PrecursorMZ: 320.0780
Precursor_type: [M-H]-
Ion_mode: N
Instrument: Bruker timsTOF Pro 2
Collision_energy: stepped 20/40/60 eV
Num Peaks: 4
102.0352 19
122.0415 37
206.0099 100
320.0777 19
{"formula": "C13H17F2NO4S", "smiles": "CCC(C)(CNS(=O)(=O)c1ccc(C(F)F)cc1)C(=O)O", "name": "2-{[4-(difluoromethyl)benzenesulfonamido]methyl}-2-methylbutanoic acid"}
